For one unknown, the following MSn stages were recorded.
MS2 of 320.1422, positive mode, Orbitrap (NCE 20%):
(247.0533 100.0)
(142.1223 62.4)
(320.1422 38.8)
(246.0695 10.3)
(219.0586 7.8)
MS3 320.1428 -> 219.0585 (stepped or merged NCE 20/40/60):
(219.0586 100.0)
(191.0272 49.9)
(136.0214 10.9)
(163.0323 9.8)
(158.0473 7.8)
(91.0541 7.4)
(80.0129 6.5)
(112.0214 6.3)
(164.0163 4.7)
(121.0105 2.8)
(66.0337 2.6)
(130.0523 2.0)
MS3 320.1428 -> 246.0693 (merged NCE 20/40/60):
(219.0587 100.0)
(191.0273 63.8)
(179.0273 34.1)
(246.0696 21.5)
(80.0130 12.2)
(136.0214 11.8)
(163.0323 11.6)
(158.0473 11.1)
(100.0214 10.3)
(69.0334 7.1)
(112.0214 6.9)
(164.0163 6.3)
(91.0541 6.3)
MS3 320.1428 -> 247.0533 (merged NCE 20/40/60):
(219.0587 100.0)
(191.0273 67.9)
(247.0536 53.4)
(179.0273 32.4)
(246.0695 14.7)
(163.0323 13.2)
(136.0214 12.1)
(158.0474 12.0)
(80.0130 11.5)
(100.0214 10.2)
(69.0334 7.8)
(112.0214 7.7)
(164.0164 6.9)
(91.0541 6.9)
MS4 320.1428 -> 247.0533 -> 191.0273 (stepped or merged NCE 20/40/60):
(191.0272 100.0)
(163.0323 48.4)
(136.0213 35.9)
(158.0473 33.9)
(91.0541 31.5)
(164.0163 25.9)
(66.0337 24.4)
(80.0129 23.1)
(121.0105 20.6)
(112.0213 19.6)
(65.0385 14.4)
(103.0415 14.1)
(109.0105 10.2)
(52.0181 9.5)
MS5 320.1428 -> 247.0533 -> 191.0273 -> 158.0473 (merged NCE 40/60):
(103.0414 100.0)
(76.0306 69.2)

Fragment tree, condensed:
C16H22N3O2S+ -(C5H11NO)-> C11H11N2OS+
C16H22N3O2S+ -(C4H10O)-> C12H12N3OS+
C16H22N3O2S+ -(C4H11N)-> C12H11N2O2S+ -(C3H4O)-> C9H7N2OS+ -(HS)-> C9H6N2O+
Which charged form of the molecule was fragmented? [M+H]+. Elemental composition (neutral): C16H21N3O2S. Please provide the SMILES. CCC(C)NC(=O)CCCn1nc(-c2cccs2)ccc1=O.
